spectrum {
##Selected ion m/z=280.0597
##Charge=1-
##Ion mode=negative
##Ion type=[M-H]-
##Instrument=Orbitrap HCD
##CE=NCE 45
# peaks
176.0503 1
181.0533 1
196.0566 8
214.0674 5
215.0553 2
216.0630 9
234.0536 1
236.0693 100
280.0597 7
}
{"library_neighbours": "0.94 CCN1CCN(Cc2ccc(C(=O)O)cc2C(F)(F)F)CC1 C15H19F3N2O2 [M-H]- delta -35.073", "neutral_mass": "281.0664", "formula": "C14H10F3NO2", "rdbe": "9", "smiles": "O=C(O)c1ccc(Nc2ccc(C(F)(F)F)cc2)cc1", "name": "4-((4-(Trifluoromethyl)phenyl)amino)benzoic acid"}
